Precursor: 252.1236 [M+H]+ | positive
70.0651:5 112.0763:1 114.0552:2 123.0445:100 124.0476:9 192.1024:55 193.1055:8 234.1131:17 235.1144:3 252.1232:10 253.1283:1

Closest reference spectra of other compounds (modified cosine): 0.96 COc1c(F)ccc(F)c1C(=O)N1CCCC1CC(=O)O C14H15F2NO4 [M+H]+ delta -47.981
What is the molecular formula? C13H17NO4
Annotate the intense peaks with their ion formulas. 234.1131 C13H16NO3+, 192.1024 C11H14NO2+, 123.0445 C7H7O2+
Groups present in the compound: carboxylic acid; amide; pyrrolidine; furan
Output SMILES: Cc1cc(C)c(C(=O)N2CCCC2CC(=O)O)o1
Which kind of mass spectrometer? Bruker timsTOF Pro 2
Energy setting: 20 eV
CCS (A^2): 155.0
